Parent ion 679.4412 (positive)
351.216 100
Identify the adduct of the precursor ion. [2M+Na]+. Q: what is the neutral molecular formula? C19H28N4O. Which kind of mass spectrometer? Bruker timsTOF Pro 2. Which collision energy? 40 eV. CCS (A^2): 263.0.
